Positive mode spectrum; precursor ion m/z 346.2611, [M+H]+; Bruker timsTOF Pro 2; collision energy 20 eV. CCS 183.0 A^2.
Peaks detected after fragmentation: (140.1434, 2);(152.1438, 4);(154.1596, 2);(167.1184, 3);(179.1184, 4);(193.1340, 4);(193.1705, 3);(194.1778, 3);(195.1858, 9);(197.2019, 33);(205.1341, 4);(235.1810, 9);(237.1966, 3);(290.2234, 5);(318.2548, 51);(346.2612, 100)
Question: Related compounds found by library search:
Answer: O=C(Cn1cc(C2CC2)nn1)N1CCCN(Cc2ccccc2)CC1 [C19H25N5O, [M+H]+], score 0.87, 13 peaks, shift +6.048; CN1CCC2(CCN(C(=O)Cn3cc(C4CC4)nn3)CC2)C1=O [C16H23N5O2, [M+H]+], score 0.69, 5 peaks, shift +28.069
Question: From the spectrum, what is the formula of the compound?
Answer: C19H31N5O
Question: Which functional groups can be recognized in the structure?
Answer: amide; tertiary amine
Question: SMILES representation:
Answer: O=C(Cn1cc(C2CC2)nn1)N1CCCN(CC2CCCCC2)CC1
